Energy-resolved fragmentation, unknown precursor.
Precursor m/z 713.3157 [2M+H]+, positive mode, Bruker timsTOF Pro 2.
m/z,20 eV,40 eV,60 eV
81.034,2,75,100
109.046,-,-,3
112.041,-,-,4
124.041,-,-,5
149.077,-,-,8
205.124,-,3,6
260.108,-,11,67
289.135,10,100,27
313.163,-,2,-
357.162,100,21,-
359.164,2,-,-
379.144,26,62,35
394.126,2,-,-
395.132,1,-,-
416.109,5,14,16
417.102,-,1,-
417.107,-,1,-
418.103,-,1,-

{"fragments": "289.135 C16H18FN2O2+, 260.108 C15H15FNO2+, 81.034 C5H5O+", "formula": "C20H21FN2O3", "smiles": "O=C1CC(C(=O)N2CCC(c3ccc(F)cc3)C2)CN1Cc1ccco1"}
